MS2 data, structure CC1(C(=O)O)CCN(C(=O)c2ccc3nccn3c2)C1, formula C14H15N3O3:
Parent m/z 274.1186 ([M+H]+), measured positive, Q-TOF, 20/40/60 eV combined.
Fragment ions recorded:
274.119 -- 100 <C14H16N3O3+>,
174.067 -- 7 <C9H8N3O+>,
147.056 -- 37 <C8H7N2O+>,
146.072 -- 2 <C8H8N3+>,
119.061 -- 29 <C7H7N2+>,
118.053 -- 14 <C7H6N2+>,
117.045 -- 16 <C7H5N2+>,
95.061 -- 3,
78.034 -- 8
